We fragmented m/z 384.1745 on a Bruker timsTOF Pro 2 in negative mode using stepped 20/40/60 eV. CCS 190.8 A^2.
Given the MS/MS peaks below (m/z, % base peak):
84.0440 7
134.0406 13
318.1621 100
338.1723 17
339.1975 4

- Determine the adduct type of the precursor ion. [M+HCOO]-
- Best-fit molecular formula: C17H23F2N3O2
- Assigned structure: CC(=O)N1CCN(CCNC(=O)CCc2cccc(F)c2F)CC1
